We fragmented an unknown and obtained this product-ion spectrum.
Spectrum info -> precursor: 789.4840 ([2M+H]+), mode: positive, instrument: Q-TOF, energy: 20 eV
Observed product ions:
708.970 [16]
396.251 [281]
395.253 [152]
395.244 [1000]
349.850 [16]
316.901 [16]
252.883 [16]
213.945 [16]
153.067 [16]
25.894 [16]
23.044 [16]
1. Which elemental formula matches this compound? C23H30N4O2
2. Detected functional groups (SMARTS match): amide; primary amine; benzene ring; pyridine
3. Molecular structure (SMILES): NCC(NC(=O)C(Cc1ccccc1)NC(=O)c1cccnc1)C1CCCCC1
